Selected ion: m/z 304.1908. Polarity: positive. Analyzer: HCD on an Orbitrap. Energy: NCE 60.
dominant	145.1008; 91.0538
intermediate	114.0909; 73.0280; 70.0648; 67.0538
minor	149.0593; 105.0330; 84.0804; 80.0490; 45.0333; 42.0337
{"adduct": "[M+H]+", "neutral_mass": "303.1834", "precursor_ion": "C18H26NO3+", "fragments": "145.1008 C11H13+, 114.0909 C6H12NO+, 91.0538 C7H7+, 73.0280 C3H5O2+, 67.0538 C5H7+", "formula": "C18H25NO3", "rdbe": "7", "groups": "ester, tertiary amine, benzene ring, morpholine", "smiles": "O=C(OCCN1CCOCC1)C1(c2ccccc2)CCCC1", "name": "2-(4-morpholinyl)ethyl 1-phenylcyclopentanecarboxylate"}
